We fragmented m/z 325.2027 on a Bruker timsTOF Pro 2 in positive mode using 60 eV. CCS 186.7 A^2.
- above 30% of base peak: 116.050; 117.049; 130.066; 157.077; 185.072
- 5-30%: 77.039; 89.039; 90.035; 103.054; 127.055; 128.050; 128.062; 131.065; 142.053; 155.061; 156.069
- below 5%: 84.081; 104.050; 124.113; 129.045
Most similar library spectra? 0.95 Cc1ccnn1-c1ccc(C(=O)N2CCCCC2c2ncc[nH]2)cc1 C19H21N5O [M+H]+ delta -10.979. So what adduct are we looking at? [M+H]+. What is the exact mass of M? 324.1950. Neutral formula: C19H24N4O. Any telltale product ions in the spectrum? 77.039 = phenyl. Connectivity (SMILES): Cc1ccnn1-c1ccc(C(=O)NC2CCN(C3CC3)CC2)cc1.
